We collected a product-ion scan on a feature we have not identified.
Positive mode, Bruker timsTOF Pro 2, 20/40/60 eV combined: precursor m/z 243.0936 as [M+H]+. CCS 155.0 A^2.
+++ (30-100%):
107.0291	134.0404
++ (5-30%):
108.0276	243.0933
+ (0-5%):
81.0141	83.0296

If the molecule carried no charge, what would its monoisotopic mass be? 242.0855. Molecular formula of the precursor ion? C14H12FN2O+. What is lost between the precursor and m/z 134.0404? C6H7NO. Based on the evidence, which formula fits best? C14H11FN2O. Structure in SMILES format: Cc1cccn(Cc2ccc(C#N)cc2F)c1=O.
